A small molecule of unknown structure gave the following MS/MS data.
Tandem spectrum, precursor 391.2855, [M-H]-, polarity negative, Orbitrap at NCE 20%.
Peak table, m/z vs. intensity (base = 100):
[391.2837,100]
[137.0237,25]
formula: C24H40O4
np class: Terpenoids > Steroids
smiles: CC(CCC(=O)O)C1CCC2C3CCC4CC(O)CCC4(C)C3CC(O)C12C
name: Deoxycholic acid
main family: Hominidae
